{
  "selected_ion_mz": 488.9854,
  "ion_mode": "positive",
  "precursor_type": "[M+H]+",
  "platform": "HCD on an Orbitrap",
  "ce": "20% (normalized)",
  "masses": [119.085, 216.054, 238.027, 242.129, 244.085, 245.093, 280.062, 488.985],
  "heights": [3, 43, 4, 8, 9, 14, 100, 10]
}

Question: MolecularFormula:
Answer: C19H15Cl3N2O5S
Question: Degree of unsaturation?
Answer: 12
Question: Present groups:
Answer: carboxylic acid; aniline nitrogen; sulfonamide; benzene ring; piperazine; furan; aryl chloride
Question: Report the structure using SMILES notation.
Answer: O=C(O)c1cc2c(Cl)c(N3CCN(S(=O)(=O)c4c(Cl)cccc4Cl)CC3)ccc2o1
Question: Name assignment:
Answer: Vonafexor
